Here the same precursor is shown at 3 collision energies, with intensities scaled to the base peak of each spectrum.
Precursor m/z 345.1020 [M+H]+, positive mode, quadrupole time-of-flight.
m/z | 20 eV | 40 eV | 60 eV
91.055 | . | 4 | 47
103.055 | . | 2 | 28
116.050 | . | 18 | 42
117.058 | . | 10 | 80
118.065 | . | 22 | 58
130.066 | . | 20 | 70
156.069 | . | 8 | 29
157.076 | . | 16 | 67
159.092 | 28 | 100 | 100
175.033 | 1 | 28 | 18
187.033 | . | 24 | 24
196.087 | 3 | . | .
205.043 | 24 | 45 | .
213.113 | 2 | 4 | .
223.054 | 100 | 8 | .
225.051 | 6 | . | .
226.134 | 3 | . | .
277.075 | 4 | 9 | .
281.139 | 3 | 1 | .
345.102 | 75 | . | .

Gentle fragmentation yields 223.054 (C10H11N2O2S+) as the main ion, while stronger fragmentation makes 159.092 (C10H11N2+) the main ion.
1. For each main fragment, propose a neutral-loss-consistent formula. 223.054 C10H11N2O2S+, 205.043 C10H9N2OS+, 187.033 C10H7N2S+, 175.033 C9H7N2S+, 159.092 C10H11N2+, 157.076 C10H9N2+, 91.055 C7H7+
2. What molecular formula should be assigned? C16H16N4O3S
3. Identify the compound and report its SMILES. Cc1ccccc1-n1ccnc1S(=O)(=O)Cc1noc(C2CC2)n1
4. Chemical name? 5-cyclopropyl-3-({[1-(2-methylphenyl)-1H-imidazol-2-yl]sulfonyl}methyl)-1,2,4-oxadiazole
